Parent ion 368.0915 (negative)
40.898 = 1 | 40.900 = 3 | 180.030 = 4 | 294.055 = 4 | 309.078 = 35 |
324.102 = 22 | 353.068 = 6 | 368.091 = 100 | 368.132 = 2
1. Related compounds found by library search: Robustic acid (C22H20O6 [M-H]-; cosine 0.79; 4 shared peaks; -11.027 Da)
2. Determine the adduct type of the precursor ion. [M-H]-
3. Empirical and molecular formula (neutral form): C15H19N3O6S
4. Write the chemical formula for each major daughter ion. 353.068 C14H15N3O6S-; 324.102 C14H18N3O4S-; 294.055 C12H12N3O4S-
5. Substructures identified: carboxylic acid, methoxy, aniline nitrogen, sulfonamide, benzene ring, pyrazole
6. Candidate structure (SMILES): COc1cc(C(=O)O)cc(NS(=O)(=O)c2cnn(C(C)C)c2)c1OC
7. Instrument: Orbitrap ID-X
8. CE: NCE 20%
